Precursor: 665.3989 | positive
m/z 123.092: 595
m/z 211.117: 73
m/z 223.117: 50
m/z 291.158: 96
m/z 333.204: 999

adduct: [2M+H]+
neutral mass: 332.1961
formula: C16H24N6O2
smiles: CC(=O)NC1(c2nc(C)no2)CCN(Cc2cncn2C(C)C)C1
instrument: Bruker timsTOF Pro 2
collision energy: 40 eV
ccs: 260.4
